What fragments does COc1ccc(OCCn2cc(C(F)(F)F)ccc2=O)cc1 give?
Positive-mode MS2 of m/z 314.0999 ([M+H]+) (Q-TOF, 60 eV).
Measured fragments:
# INTENSE (>30%)
126.0155 146.0219
# MODERATE (5-30%)
75.0039 152.0310 162.0527 164.0324 172.0371 190.0481
# FAINT (<5%)
109.0285 115.0359 135.0295 142.0470
CCS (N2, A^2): 168.7
